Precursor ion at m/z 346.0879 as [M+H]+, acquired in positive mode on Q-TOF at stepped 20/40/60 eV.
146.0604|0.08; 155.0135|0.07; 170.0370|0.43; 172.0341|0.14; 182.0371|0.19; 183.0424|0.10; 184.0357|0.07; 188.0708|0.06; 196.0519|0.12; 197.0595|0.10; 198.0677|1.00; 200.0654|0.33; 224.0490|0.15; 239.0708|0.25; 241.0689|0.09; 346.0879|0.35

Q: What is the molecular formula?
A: C15H20ClNO4S
Q: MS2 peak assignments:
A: 198.0677 C10H13ClNO+; 196.0519 C10H11ClNO+; 182.0371 C9H9ClNO+; 170.0370 C8H9ClNO+; 146.0604 C9H8NO+
Q: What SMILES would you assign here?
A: COc1ccc(Cl)c2c1N(C(=O)CS(=O)(=O)C(C)C)CCC2
